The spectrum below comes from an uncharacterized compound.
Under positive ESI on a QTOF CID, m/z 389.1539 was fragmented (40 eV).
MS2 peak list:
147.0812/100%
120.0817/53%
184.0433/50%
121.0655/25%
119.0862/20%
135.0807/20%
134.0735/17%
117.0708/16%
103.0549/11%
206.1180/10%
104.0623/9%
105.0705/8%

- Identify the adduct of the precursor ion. [M+H]+
- Write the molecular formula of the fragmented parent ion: C20H25N2O4S+
- Which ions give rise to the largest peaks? 184.0433 C8H10NO2S+, 147.0812 C10H11O+, 121.0655 C8H9O+, 120.0817 C8H10N+, 119.0862 C9H11+
- Write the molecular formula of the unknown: C20H24N2O4S
- RDBE: 10
- What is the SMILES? CN(C(=O)COc1ccc2c(c1)CCC2)C(C)c1ccc(S(N)(=O)=O)cc1
